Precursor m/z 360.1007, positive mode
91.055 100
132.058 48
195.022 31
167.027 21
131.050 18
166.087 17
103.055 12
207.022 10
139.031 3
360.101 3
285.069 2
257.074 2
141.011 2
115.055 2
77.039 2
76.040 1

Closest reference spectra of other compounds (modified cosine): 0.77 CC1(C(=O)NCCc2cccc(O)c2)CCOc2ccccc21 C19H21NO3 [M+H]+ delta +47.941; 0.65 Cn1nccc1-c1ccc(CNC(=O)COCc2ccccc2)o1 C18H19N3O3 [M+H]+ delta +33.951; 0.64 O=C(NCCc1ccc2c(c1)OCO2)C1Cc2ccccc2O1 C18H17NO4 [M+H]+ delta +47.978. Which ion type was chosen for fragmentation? [M+H]+. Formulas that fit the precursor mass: C9H18F5N3O4S (-1.1 ppm), C19H18ClNO4 (+2.8 ppm), C10H14F5N7S (-4.8 ppm), C9H22ClN7O2S2 (-8.5 ppm); 107 CHNOPSFCl formulas within 10 ppm. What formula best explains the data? C19H18ClNO4. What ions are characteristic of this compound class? 91.055 = benzyl/tropylium. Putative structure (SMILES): O=C(O)CN(Cc1ccccc1)C(=O)C1COc2ccc(Cl)cc2C1. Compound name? 2-[N-benzyl-1-(6-chloro-3,4-dihydro-2H-1-benzopyran-3-yl)formamido]acetic acid. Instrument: Bruker timsTOF Pro 2. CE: stepped 20/40/60 eV. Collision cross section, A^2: 184.0.
